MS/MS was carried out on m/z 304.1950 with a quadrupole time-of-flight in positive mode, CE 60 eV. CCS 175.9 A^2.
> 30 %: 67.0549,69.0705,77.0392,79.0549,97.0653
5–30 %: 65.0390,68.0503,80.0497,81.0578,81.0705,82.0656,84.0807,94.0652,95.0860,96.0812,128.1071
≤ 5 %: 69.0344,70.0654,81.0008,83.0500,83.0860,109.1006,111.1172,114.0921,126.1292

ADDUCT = [M+H]+
NEUTRAL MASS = 303.1868
CANDIDATE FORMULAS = C15H29NO3S (+3.0 ppm), C13H26FN5S (-5.2 ppm), C16H22FN5 (+5.9 ppm); 7 CHNOPSFCl formulas within 10 ppm
FORMULA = C15H29NO3S
SMILES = S(C)(=O)(=O)C1(CNCC2CCC(C)CC2)CCOCC1
